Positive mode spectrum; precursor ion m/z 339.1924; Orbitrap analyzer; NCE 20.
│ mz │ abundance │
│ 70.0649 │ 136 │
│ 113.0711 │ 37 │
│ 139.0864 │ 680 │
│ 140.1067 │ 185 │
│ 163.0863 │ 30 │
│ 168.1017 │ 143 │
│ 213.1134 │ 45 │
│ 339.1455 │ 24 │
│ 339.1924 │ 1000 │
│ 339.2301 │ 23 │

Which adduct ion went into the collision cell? [M+H]+. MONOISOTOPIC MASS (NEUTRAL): 338.1855. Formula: C18H22N6O. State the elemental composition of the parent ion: C18H23N6O+. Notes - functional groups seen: methoxy, pyridine, pyrazole, pyrimidine. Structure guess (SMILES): COCCn1cc(CNc2nc(-c3cccnc3)nc(C)c2C)cn1.
